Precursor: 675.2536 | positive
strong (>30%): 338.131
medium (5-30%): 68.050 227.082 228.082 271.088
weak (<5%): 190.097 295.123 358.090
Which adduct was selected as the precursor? [2M+H]+
What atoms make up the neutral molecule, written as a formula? C19H16FN3O2
Fragment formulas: 271.088 C15H12FN2O2+, 228.082 C14H11FNO+, 68.050 C4H6N+
Canonical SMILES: O=C(Nc1ccc(F)cc1)c1ccc(CNC(=O)c2ccc[nH]2)cc1
Name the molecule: N-({4-[(4-fluorophenyl)carbamoyl]phenyl}methyl)-1H-pyrrole-2-carboxamide
Instrument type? Bruker timsTOF Pro 2
CE: 40 eV
Collision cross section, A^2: 253.3
